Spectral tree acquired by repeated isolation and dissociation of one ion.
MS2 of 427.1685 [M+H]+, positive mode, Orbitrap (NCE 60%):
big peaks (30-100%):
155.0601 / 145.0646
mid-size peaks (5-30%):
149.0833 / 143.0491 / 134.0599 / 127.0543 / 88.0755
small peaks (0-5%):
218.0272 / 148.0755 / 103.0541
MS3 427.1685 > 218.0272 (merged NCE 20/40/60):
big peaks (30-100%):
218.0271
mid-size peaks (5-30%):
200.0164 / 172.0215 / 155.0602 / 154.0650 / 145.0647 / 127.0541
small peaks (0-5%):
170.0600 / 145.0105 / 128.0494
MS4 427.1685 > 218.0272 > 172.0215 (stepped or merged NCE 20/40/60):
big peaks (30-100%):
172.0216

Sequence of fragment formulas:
C23H27N2O4S+ -(C12H19NO2)-> C11H8NO2S+ -(CH2O2)-> C10H6NS+
Deduce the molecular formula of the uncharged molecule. C23H26N2O4S
Write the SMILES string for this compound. COc1cccc(C(CNS(=O)(=O)c2cccc3ccccc23)N2CCOCC2)c1
